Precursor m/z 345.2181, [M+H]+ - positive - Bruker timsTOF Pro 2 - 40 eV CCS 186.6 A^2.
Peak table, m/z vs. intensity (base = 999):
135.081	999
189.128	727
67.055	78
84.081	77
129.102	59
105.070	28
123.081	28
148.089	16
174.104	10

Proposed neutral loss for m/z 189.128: C7H12N2O2. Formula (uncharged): C20H28N2O3. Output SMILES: COc1cc(C2(C(=O)NC3CCCCNC3=O)CCCC2)ccc1C. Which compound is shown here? 1-(3-methoxy-4-methylphenyl)-N-(2-oxoazepan-3-yl)cyclopentane-1-carboxamide.
